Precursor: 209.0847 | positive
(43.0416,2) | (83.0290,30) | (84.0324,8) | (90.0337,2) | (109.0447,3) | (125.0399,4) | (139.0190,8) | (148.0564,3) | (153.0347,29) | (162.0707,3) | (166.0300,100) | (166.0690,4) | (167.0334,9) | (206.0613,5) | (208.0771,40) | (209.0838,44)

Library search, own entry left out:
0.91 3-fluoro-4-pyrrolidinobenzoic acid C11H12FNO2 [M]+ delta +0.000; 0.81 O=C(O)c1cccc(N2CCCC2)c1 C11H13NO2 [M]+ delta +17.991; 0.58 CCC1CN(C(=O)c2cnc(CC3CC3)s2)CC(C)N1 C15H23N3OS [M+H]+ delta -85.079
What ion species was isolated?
[M]+
Give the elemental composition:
C11H12FNO2
Proposed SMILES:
O=C(O)c1ccc(F)c(N2CCCC2)c1
Instrument:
Orbitrap ID-X
Energy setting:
merged NCE 20/60
